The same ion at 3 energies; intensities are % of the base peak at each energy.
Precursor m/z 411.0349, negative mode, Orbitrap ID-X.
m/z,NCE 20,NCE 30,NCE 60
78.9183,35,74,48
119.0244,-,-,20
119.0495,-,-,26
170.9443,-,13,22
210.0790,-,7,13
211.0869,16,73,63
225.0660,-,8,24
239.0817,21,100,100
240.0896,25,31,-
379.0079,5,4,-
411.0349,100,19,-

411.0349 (C20H16BrN2O3-) rules the low-energy spectrum, and 239.0817 (C14H11N2O2-) rules the high-energy one.
Question: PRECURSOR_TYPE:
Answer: [M-H]-
Question: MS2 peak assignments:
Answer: 240.0896 C14H12N2O2-, 239.0817 C14H11N2O2-, 225.0660 C13H9N2O2-, 211.0869 C13H11N2O-, 210.0790 C13H10N2O-, 170.9443 C6H4BrO-, 119.0495 C8H7O-, 119.0244 C6H3N2O-
Question: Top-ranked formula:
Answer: C20H17BrN2O3
Question: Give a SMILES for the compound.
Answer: c1(COc2ccccc2Br)cc(C(=O)Nc2cccnc2)ccc1OC
